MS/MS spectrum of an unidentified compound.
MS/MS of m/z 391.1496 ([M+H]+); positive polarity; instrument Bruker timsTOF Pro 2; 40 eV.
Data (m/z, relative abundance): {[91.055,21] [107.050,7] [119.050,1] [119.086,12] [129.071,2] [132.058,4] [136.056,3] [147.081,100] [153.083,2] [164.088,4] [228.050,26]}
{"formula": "C20H23FN2O3S", "smiles": "O=S1(=O)CCCN1c1ccc(CNC2CCCOc3ccccc32)cc1F"}
